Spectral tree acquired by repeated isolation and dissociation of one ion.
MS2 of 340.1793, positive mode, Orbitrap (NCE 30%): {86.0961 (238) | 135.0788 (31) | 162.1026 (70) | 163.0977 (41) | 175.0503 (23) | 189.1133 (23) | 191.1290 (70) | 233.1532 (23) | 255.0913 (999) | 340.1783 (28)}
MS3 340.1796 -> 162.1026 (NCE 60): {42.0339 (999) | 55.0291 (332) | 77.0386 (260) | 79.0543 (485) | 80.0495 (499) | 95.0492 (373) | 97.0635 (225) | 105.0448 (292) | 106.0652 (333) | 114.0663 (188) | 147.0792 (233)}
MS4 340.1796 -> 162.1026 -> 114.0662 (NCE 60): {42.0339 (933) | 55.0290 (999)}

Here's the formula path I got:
C15H26N5O2S+ -(C6H14N2O2S)-> C9H12N3+
Precursor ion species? [M+H]+. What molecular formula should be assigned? C15H25N5O2S. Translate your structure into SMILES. Cc1nc(C2CN(S(=O)(=O)N3CCCCC3)CC2C2CC2)n[nH]1.
